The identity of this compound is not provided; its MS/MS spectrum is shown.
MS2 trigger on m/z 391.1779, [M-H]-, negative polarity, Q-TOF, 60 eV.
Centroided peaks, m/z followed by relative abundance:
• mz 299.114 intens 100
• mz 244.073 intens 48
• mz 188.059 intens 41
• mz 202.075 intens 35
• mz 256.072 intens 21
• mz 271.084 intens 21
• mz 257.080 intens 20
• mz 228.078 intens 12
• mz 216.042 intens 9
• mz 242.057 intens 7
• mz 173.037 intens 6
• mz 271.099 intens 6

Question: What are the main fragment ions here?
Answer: 299.114 C15H15N4O3-; 244.073 C12H10N3O3-; 188.059 C10H8N2O2-
Question: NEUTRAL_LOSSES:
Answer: C7H8 (toluene) to 299.114
Question: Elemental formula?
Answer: C22H24N4O3
Question: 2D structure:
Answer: CCn1c(=O)[nH]c2cc(C(=O)N3CCN(Cc4ccccc4)CC3)ccc2c1=O
